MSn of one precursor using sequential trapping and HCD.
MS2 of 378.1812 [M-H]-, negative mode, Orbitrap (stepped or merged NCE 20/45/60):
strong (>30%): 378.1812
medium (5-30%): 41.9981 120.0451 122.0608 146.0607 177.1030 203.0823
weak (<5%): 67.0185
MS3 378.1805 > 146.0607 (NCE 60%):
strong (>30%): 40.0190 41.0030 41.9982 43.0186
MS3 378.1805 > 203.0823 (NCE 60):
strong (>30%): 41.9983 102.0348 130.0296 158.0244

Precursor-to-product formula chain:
C22H24N3O3- -(C13H16N2O2)-> C9H8NO-
C22H24N3O3- -(C11H13NO)-> C11H11N2O2-
Q: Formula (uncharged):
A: C22H25N3O3
Q: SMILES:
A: CN(C)C(=O)Cc1ccc(NC(=O)C2CCCN2C(=O)c2ccccc2)cc1
